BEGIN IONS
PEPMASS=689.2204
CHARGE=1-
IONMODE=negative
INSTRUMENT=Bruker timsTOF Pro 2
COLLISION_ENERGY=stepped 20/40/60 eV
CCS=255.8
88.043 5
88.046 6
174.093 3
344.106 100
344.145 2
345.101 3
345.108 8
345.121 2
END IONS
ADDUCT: [2M-H]-
FORMULA: C19H20ClNO3
GROUPS: carboxylic acid, amide, benzene ring, aryl chloride
SMILES: CC(NC(=O)C(Cc1ccccc1)Cc1ccc(Cl)cc1)C(=O)O
